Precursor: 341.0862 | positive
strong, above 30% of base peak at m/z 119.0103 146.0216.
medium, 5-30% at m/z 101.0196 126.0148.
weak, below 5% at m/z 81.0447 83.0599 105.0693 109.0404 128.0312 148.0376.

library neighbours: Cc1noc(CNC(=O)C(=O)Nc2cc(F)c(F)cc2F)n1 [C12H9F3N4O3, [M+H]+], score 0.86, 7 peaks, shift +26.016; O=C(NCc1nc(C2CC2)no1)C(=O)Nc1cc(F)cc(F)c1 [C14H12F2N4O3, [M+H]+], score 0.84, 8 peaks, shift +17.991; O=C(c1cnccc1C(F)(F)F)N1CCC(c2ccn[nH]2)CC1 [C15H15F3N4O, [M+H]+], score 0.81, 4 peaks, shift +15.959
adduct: [M+H]+
candidate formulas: C14H11F3N4O3 (+1.8 ppm), C10H16F4O8 (+2.3 ppm), C13H22Cl2N2O2S (+3.0 ppm), C15H18FN2O2PS (-6.3 ppm), C9H9F5N8O (-8.9 ppm); 101 CHNOPSFCl formulas within 10 ppm
formula: C14H11F3N4O3
fragments: 146.0216 C6H3F3N+; 128.0312 C6H4F2N+; 126.0148 C6H2F2N+; 83.0599 C4H7N2+
smiles: O=C(NCc1nc(C2CC2)no1)C(=O)Nc1ccc(F)c(F)c1F
instrument: Bruker timsTOF Pro 2
collision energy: 60 eV
ccs: 178.7
